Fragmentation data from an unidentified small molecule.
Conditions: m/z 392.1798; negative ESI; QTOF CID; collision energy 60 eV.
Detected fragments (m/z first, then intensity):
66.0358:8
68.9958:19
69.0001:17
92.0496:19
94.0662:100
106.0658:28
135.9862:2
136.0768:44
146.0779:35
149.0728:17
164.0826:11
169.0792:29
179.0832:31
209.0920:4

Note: [M+HCOO]- assumed; M = 392.1798 - 44.9982 = 347.1816 Da.
Formula: C16H24F3N3O2, -1.3 ppm, RDBE 5 (one of 35 candidates at 10 ppm).
How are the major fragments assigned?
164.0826 C8H10N3O-, loss of C9H15F3O3
146.0779 C7H10F2N-, loss of C10H15FN2O4
136.0768 C8H10NO-, loss of C9H15F3N2O3
106.0658 C7H8N-, loss of C10H17F3N2O4
94.0662 C6H8N-, loss of C11H17F3N2O4
92.0496 C6H6N-, loss of C11H19F3N2O4
68.9958 CF3-, loss of C16H25N3O4
Likely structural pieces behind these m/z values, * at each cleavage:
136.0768 *C12CCCCC1NC(=O)C2
94.0662 *NC(*)C1CCCC1
68.9958 *C(F)(F)F
Everything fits O=C1CC2(NC(=O)NC(C3CCCC3)C(F)(F)F)CCCCC2N1, a C16H24F3N3O2 molecule.
